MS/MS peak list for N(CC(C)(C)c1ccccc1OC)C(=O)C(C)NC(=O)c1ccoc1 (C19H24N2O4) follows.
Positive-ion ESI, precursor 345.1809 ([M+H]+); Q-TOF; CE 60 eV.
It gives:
# mz  Relative intensity  assignment
77.039  3  C6H5+
91.054  54  C7H7+
93.070  5
95.013  100  C5H3O2+
105.070  4  C8H9+
121.065  26
135.081  3  C9H11O+
